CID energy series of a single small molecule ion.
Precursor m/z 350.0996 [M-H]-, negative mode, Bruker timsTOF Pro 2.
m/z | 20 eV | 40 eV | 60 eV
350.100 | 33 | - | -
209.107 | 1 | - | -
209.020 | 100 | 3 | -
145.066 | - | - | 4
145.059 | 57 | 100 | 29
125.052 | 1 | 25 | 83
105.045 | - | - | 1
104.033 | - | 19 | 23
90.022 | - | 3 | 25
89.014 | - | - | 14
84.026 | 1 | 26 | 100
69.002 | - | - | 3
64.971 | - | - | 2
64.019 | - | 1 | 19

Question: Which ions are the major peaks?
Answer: 209.020 C6H7F2N2O2S-, 145.059 C6H7F2N2-, 125.052 C6H6FN2-, 64.019 C4H2N-
Question: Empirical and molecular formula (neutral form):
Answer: C13H19F2N3O4S
Question: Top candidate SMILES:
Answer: Cc1nn(C)c(S(=O)(=O)N2CCCC(C)C2C(=O)O)c1C(F)F
Question: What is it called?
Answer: 1-{[4-(difluoromethyl)-1,3-dimethyl-1H-pyrazol-5-yl]sulfonyl}-3-methylpiperidine-2-carboxylic acid
